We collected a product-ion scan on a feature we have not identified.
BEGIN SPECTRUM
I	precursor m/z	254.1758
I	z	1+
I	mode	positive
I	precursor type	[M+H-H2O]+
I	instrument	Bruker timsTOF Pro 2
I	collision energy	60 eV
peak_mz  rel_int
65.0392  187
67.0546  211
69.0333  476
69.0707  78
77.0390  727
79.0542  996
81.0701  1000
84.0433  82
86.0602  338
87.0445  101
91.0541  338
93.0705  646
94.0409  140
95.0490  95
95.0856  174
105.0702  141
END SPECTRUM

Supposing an [M+H-H2O]+ ion, M works out to 254.1758 + 17.0033 = 271.1791 Da.
10 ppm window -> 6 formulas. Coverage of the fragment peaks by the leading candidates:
C14H25NO4 +2.7 ppm, 100%
C12H22FN5O -6.5 ppm, 82%
C7H22FN7O3 +8.4 ppm, 41%
With C14H25NO4, the peak at m/z 87.0445 becomes C4H7O2+; with C12H22FN5O it stays unassigned.
We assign C14H25NO4, which fits the MS/MS peaks best (+2.7 ppm; RDBE = 3).
How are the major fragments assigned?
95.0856 C7H11+, loss of C7H13NO3
93.0705 C7H9+, loss of C7H15NO3
86.0602 C4H8NO+, loss of C10H16O2
81.0701 C6H9+, loss of C8H15NO3
79.0542 C6H7+, loss of C8H17NO3
77.0390 C6H5+, loss of C8H19NO3
69.0333 C4H5O+, loss of C10H19NO2
67.0546 C5H7+, loss of C9H17NO3
65.0392 C5H5+, loss of C9H19NO3
Bond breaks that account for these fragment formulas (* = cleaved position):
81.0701 *C1CCCCC1
ID: CCC(C)C(NC(=O)COC1CCCCC1)C(=O)O  FORMULA: C14H25NO4
